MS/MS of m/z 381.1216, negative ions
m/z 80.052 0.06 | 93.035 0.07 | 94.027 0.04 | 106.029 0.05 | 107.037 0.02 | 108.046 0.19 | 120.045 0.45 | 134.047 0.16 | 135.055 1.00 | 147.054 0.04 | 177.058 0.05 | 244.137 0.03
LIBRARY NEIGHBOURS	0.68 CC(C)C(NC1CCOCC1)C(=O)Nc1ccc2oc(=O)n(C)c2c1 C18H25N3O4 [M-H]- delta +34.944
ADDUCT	[M+Cl]-
FORMULA	C18H22N2O5
GROUPS	carboxylic acid, amide, lactam, benzene ring
SMILES	CN1C(=O)COc2ccc(NC(=O)C3(C(=O)O)C(C)(C)C3(C)C)cc21
INSTRUMENT	Bruker timsTOF Pro 2
COLLISION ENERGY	60 eV
CCS	191.5
